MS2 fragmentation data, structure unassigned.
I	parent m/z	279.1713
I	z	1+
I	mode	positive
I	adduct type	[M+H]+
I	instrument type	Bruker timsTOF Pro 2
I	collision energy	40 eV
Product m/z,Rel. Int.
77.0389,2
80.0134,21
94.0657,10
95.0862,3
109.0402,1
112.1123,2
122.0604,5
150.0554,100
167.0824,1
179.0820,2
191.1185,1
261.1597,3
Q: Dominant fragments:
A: 261.1597 C15H21N2O2+, 150.0554 C8H8NO2+, 122.0604 C7H8NO+, 95.0862 C7H11+, 94.0657 C6H8N+, 80.0134 C4H2NO+
Q: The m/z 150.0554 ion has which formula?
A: C8H8NO2+
Q: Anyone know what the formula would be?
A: C15H22N2O3
Q: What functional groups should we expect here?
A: amide; alcohol; piperidine
Q: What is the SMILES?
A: CC1(C)CN(C(=O)c2onc3c2CCCC3)CCC1O
